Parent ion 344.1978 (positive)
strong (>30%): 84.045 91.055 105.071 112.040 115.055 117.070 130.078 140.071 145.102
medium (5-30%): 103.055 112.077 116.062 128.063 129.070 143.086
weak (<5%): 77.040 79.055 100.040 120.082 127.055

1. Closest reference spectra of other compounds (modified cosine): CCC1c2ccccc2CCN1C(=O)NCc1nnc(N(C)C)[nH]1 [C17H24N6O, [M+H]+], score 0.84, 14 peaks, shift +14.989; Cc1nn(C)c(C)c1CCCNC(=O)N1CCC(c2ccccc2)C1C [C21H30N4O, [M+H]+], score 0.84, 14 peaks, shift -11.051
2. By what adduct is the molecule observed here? [M+H]+
3. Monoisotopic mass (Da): 343.1896
4. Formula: C19H25N3O3
5. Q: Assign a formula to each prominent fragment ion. 145.102 C11H13+, 140.071 C7H10NO2+, 130.078 C10H10+, 117.070 C9H9+, 112.040 C5H6NO2+, 105.071 C8H9+, 91.055 C7H7+, 84.045 C4H6NO+
6. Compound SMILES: O=C(NCCCN1C(=O)CCC1=O)NC1CCCCc2ccccc21
7. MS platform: Bruker timsTOF Pro 2
8. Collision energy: 60 eV
9. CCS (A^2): 183.0
